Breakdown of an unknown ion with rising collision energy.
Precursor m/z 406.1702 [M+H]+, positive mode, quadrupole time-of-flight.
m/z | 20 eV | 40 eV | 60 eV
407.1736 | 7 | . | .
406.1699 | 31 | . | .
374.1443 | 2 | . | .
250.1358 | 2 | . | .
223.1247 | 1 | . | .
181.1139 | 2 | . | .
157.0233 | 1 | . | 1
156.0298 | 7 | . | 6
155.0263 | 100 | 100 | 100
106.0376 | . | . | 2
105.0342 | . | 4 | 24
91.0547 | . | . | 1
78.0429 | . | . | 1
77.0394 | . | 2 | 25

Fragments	155.0263 C8H8ClO+
Formula	C21H25ClFN3O2
Smiles	COc1ccc(CNCCC(=O)N2CCN(c3ccc(F)cc3)CC2)cc1Cl
Name	3-{[(3-chloro-4-methoxyphenyl)methyl]amino}-1-[4-(4-fluorophenyl)piperazin-1-yl]propan-1-one
